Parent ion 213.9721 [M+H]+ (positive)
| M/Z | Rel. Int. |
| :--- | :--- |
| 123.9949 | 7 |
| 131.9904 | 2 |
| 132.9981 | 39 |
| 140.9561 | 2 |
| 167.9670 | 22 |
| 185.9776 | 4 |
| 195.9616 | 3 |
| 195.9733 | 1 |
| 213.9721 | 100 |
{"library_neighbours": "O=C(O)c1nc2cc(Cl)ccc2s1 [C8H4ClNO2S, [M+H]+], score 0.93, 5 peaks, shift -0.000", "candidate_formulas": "C8H4ClNO2S (-1.4 ppm), C4H2F3N3S2 (+2.8 ppm), C5H2ClF2NO4 (+3.7 ppm); 4 CHNOPSFCl formulas within 5 ppm", "formula": "C8H4ClNO2S", "fragments": "195.9616 C8H3ClNOS+; 185.9776 C7H5ClNOS+; 167.9670 C7H3ClNS+; 132.9981 C7H3NS+", "smiles": "O=C(O)c1csc2cc(Cl)cnc12", "instrument": "Orbitrap ID-X", "collision_energy": "merged NCE 15/20/60"}
